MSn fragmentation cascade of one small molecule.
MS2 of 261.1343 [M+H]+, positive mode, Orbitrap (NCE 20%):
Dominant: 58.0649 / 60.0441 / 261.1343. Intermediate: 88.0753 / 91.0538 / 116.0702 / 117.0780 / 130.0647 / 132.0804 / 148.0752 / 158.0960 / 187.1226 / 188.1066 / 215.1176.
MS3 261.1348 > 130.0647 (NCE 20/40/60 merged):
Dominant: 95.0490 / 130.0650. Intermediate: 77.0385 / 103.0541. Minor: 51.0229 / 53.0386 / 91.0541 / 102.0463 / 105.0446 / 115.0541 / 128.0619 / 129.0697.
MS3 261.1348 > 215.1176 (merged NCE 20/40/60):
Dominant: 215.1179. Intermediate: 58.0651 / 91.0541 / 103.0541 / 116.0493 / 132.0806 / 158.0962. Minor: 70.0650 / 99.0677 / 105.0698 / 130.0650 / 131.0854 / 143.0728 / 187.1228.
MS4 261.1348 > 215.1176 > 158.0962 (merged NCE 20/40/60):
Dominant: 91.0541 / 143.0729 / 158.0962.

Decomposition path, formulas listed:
C13H17N4O2+ -(H2N2O)-> C13H15N2O+ -(C2H3NO)-> C11H12N+
1. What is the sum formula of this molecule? C13H16N4O2
2. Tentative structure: c1ccc(-c2cn(CC(=O)NCC(C)O)nn2)cc1
